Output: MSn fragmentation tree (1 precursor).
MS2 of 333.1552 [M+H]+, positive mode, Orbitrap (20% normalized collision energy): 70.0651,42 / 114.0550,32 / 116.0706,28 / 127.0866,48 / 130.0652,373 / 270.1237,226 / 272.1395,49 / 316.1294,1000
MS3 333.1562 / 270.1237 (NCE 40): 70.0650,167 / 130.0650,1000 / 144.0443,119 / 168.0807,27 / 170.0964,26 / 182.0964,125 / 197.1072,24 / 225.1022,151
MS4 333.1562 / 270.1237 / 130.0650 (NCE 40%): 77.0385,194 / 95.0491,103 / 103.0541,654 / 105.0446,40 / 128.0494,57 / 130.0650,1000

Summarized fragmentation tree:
C16H21N4O4+, minus CH5NO2 gives C15H16N3O2+, minus C6H8N2O2 gives C9H8N+
FORMULA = C16H20N4O4
NAME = EiM08-11096
SMILES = NC(=O)NCCCC(NC(=O)Cn1ccc2ccccc21)C(=O)O
